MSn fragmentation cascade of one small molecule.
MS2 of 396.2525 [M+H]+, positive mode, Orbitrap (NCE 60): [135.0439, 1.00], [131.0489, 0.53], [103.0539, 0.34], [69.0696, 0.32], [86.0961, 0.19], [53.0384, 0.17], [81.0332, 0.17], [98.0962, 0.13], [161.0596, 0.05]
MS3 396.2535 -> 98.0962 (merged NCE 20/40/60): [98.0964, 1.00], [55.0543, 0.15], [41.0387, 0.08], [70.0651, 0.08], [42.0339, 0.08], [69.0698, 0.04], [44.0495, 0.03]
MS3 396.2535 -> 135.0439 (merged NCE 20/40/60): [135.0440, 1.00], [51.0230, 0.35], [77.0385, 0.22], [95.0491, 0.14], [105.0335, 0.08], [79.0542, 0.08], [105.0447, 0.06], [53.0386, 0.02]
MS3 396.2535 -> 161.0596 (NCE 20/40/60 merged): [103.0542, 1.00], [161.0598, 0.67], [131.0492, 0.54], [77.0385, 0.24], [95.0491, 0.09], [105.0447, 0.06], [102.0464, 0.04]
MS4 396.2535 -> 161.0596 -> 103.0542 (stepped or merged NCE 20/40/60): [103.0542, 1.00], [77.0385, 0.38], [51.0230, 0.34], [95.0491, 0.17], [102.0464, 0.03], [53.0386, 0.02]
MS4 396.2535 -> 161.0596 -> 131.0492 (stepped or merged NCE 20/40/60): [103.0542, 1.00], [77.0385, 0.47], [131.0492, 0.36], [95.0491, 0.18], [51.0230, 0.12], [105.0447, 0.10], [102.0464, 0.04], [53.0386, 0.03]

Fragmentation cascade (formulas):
C25H34NO3+ -(C19H22O3)-> C6H12N+
C25H34NO3+ -(C17H27NO)-> C8H7O2+
C25H34NO3+ -(C15H25NO)-> C10H9O2+ -(C2H2O2)-> C8H7+
C25H34NO3+ -(C15H25NO)-> C10H9O2+ -(CH2O)-> C9H7O+
Q: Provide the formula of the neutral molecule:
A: C25H33NO3
Q: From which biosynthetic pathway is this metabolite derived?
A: Alkaloids / Lysine alkaloids
Q: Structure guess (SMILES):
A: O=C(C=CC=CCCCCCCC=Cc1ccc2c(c1)OCO2)N1CCCCC1
Q: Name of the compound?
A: Piperchabamide c
